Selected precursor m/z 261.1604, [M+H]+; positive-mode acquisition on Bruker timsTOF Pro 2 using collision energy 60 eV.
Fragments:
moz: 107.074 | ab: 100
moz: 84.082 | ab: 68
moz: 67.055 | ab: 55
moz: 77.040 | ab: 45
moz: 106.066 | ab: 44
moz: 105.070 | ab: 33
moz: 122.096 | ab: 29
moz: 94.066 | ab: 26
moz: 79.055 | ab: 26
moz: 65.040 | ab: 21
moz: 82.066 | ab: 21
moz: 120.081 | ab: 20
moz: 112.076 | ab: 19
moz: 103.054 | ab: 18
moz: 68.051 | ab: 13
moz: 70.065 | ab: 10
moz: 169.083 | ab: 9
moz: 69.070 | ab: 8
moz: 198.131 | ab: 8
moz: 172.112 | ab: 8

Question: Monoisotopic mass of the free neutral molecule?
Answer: 260.1525
Question: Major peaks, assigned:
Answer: 107.074 C7H9N+, 84.082 C5H10N+, 67.055 C5H7+
Question: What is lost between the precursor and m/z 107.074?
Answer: C8H12NO2
Question: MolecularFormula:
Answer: C15H20N2O2
Question: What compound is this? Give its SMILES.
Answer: Cc1ccc(NC(=O)C2CCCCC(=O)N2)c(C)c1
Question: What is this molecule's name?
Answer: N-(2,4-dimethylphenyl)-7-oxoazepane-2-carboxamide
